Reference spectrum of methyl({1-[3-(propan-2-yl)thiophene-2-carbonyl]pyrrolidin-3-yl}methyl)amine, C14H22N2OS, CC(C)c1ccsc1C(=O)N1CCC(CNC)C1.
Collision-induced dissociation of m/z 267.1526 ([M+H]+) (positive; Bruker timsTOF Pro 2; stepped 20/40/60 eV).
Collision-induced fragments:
m/z: 153.038,267.154,135.027,91.055,97.011,125.043,141.103,120.057,125.006,134.019,111.027
Height: 100,28,25,19,10,9,6,5,4,3,2
ann: C8H9OS+,C14H23N2OS+,C8H7S+,-,-,C7H9S+,C7H13N2O+,-,-,C8H6S+,C6H7S+
Ion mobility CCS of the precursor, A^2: 162.7
